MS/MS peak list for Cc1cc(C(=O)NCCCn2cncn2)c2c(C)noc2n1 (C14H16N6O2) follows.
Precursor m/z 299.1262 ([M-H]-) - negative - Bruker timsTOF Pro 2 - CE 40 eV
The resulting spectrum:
large: 106.031. medium: 65.004 [C4HO-]	68.026 [C2H2N3-]	147.057 [C8H7N2O-]. small: 78.034	120.046	190.062 [C9H8N3O2-].
